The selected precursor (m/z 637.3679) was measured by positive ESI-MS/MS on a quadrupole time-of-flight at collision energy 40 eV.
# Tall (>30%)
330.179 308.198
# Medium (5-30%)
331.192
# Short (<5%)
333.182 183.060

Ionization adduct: [2M+Na]+. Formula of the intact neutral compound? C16H25N3O3. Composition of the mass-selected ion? C32H50N6NaO6+. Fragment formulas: 330.179 C16H25N3NaO3+.
